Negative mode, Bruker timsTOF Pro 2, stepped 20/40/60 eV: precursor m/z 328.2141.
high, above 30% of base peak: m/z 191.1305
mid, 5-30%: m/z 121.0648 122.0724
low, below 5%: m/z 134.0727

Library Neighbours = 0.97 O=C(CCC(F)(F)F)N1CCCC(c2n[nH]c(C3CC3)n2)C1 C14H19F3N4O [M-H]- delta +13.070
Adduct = [M-H]-
Formula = C18H27N5O
Precursor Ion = C18H26N5O-
Rdbe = 8
Smiles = C1(c2nc(C3CCCN(C(=O)NCC4CC=CCC4)C3)n[nH]2)CC1
